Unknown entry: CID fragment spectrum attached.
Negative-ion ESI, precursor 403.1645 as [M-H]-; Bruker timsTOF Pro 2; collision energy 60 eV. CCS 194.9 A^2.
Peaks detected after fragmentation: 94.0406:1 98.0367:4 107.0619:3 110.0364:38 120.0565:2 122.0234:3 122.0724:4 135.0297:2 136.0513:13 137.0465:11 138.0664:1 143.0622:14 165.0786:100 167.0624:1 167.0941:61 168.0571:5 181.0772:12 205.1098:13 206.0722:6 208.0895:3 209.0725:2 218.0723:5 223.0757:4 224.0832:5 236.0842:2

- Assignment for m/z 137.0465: C5H5N4O-
- Suggest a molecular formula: C20H20N8O2
- functional_groups: amide, benzene ring, pyridine, piperidine
- What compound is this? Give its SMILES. Cc1c(C(=O)N2CCCC(c3nc(=O)[nH][nH]3)C2)nnn1-c1cccc2cccnc12
